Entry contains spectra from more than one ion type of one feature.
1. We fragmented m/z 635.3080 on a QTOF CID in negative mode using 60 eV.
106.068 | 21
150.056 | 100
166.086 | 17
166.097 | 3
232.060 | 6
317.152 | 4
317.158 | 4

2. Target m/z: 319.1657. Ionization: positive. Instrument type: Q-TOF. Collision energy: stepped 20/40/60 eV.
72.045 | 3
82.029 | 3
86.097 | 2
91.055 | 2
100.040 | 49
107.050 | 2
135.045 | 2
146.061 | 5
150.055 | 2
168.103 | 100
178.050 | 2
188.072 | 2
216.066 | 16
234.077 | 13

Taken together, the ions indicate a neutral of 318.1576 from 635.3080 as [2M-H]-; 318.1584 from 319.1657 as [M+H]+.
{"formula": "C17H22N2O4", "fragments": "from the [M+H]+ precursor, 234.077 C12H12NO4+; 216.066 C12H10NO3+; 168.103 C9H14NO2+; 146.061 C9H8NO+; 100.040 C4H6NO2+", "smiles": "Cc1ccc(C(=O)O)cc1NC(=O)CCC(=O)NC1CCCC1"}
